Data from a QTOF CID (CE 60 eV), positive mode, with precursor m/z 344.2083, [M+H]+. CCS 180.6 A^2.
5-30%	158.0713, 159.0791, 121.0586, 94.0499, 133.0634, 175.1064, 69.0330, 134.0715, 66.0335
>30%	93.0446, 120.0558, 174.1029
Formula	C18H25N5O2
Name	4-(cyclopropylformamido)-N-(2-methyl-1-{[1,2,4]triazolo[4,3-a]pyridin-3-yl}propyl)butanamide
Smiles	CC(C)C(NC(=O)CCCNC(=O)C1CC1)c1nnc2ccccn12
